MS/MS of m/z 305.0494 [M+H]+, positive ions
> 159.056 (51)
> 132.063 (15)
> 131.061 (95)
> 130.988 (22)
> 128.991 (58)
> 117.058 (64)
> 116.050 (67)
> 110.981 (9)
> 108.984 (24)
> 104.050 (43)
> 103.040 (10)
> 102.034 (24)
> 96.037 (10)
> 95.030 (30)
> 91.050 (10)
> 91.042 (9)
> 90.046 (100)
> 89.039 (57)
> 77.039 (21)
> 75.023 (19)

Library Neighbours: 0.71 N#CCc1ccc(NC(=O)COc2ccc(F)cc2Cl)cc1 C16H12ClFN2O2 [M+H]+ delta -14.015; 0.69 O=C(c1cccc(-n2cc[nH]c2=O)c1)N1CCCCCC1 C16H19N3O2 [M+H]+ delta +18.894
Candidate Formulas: C15H10ClFN2O2 (+2.1 ppm), C9H5FN10S (+5.9 ppm), C13H14F2O2S2 (+5.9 ppm), C10H19Cl2O4P (+7.6 ppm); 69 CHNOPSFCl formulas within 10 ppm
Formula: C15H10ClFN2O2
Fragments: 131.061 C8H7N2+; 128.991 C6H3ClF+; 117.058 C8H7N+; 116.050 C8H6N+; 104.050 C7H6N+
Diagnostic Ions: 77.039 = phenyl
Groups: amide; nitrile; benzene ring; aryl fluoride; aryl chloride
Smiles: N#Cc1ccc(NC(=O)COc2ccc(F)cc2Cl)cc1
Instrument: Bruker timsTOF Pro 2
Collision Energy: 60 eV
Ccs: 172.5
